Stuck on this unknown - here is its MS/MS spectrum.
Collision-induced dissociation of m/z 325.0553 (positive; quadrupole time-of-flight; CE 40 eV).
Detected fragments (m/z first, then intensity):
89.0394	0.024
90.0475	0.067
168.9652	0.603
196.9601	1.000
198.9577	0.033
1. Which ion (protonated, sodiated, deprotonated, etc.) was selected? [M+H]+
2. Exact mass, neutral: 324.0473
3. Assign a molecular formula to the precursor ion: C14H18BrN2O2+
4. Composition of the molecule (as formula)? C14H17BrN2O2
5. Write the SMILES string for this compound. Cc1cc(Br)ccc1C(=O)N1CC(C)C(C(N)=O)C1
